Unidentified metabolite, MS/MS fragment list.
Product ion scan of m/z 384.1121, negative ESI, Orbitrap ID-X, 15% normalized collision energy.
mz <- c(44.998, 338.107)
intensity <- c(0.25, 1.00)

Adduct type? [M+HCOO]-
So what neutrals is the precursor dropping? CH2O2 (formic acid from the adduct) to 338.107
Formula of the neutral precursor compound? C19H18ClN3O
Resolved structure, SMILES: CC(NC(=O)c1cc(-c2ccc(Cl)cc2)cn1C)c1cccnc1
Proper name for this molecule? 4-(4-CHLOROPHENYL)-1-METHYL-N-[1-(PYRIDIN-3-YL)ETHYL]-1H-PYRROLE-2-CARBOXAMIDE
